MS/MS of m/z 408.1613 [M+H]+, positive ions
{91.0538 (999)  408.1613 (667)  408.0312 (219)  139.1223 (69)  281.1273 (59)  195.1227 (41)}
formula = C19H26ClN5OS
instrument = Orbitrap ID-X
collision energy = NCE 20%
